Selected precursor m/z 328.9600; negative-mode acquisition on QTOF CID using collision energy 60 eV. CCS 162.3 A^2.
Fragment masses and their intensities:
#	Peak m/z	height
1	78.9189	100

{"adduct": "[M-H]-", "formula": "C11H11BrN2O3S", "fragments": "78.9189 Br-", "groups": "sulfonamide, benzene ring, aryl bromide", "smiles": "c1c(NS(=O)(=O)c2cc(C)ccc2Br)noc1C"}
